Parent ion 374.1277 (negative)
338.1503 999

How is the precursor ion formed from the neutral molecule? [M+Cl]-. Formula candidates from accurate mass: C19H21N3O3 (0.0 ppm), C11H23ClFN7O2 (-0.8 ppm), C12H27ClN5O2P (-2.3 ppm), C14H21F4N3O2 (+3.9 ppm); 22 CHNOPSFCl formulas within 5 ppm. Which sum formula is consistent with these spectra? C19H21N3O3. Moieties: carboxylic acid, amide, benzene ring, pyridine. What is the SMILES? O=C(O)c1cccc(NCc2cccc(NC(=O)C3CCCC3)c2)n1. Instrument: Orbitrap ID-X. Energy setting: 20% (normalized).
